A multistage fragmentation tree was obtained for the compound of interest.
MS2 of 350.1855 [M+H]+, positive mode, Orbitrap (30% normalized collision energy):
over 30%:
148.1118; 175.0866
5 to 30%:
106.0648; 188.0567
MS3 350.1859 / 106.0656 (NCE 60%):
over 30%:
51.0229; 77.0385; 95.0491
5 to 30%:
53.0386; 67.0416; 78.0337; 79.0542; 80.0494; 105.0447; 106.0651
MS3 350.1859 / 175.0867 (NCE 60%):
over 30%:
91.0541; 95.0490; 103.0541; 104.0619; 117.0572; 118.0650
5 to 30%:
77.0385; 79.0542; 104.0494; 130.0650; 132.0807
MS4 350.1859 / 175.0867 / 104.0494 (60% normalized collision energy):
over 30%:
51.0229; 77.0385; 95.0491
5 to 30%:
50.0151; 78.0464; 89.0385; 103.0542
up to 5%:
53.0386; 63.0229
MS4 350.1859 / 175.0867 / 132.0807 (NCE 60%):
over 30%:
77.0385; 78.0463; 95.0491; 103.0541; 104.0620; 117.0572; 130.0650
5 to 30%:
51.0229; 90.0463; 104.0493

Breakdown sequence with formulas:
C21H24N3O2+, minus C14H16N2O2 gives C7H8N+
C21H24N3O2+, minus C11H13NO gives C10H11N2O+, minus C3H5NO gives C7H6N+
C21H24N3O2+, minus C11H13NO gives C10H11N2O+, minus CHNO gives C9H10N+
1. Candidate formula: C21H23N3O2
2. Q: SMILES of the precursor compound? CC1CCc2ccccc2N1C(=O)CNc1ccc2c(c1)C(=O)NCC2
